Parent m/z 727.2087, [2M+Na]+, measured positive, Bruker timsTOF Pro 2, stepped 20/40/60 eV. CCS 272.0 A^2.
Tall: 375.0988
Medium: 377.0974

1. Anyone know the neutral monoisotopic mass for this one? 352.1093
2. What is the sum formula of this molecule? C16H20N2O5S
3. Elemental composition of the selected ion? C32H40N4NaO10S2+
4. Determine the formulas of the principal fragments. 375.0988 C16H20N2NaO5S+
